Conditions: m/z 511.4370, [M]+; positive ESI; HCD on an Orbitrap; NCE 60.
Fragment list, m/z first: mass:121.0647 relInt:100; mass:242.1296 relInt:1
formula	C32H55N4O+
fragments	121.0647 C8H9O+
name	thonzonium
smiles	CCCCCCCCCCCCCCCC[N+](C)(C)CCN(Cc1ccc(OC)cc1)c1ncccn1
